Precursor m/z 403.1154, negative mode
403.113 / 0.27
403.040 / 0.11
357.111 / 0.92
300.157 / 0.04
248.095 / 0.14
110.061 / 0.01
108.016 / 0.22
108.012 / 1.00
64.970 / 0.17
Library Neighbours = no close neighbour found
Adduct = [M+HCOO]-
Formula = C13H21F3N2O4S
Neutral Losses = CH2O2 (formic acid from the adduct) to 357.111
Groups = amide, alcohol, sulfonamide, pyrrolidine, trifluoromethyl
Smiles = CN(C)S(=O)(=O)C1CN(C(=O)C(O)C2CCC2)CC1C(F)(F)F
Instrument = Bruker timsTOF Pro 2
Collision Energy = 20 eV
Ccs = 179.9
